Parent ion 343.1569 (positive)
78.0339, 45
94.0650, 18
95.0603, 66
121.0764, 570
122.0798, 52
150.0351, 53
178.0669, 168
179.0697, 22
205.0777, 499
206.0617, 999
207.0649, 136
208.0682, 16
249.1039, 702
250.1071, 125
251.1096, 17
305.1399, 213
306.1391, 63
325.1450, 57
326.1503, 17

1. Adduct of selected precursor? [M+H]+
2. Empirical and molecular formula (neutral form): C18H19FN4O2
3. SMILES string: O=C(NCCNc1ccccn1)c1cc(N2CCCC2=O)ccc1F
4. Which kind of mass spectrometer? Bruker timsTOF Pro 2
5. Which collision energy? 40 eV
6. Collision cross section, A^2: 181.7
